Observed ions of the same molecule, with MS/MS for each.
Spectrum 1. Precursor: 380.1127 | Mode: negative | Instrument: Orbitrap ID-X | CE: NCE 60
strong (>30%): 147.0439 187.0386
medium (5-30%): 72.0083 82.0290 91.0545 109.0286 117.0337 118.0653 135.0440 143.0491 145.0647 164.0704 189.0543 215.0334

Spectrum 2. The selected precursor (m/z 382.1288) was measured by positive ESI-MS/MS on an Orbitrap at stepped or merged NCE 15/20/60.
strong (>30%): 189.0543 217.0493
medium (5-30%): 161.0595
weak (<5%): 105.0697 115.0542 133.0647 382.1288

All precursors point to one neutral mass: 381.1200 from 380.1127 as [M-H]-, 381.1215 from 382.1288 as [M+H]+.
Best-fit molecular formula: C21H19NO6. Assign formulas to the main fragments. from the [M-H]- precursor, 189.0543 C11H9O3-; 187.0386 C11H7O3-; 147.0439 C9H7O2-; 135.0440 C8H7O2-; 82.0290 C4H4NO-. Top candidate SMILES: Cc1c(CC(=O)NC(Cc2ccccc2)C(=O)O)c(=O)oc2cc(O)ccc12. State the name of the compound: EiM07-28439.
